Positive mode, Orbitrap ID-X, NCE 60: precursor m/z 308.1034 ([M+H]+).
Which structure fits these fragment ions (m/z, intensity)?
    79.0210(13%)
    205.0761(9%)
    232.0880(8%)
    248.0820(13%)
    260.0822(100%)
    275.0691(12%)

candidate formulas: C10H18F4NO3P (+0.3 ppm), C10H13N9OS (-0.8 ppm), C17H13N3O3 (+1.4 ppm), C14H14FN3O4 (-2.3 ppm); 23 CHNOPSFCl formulas within 5 ppm
formula: C17H13N3O3
fragments: 275.0691 C16H9N3O2+; 260.0822 C16H10N3O+; 248.0820 C15H10N3O+; 232.0880 C15H10N3+
rdbe: 13
smiles: COc1ccc2[nH]c(O)c(-c3[nH]c4ccccc4c3N=O)c2c1
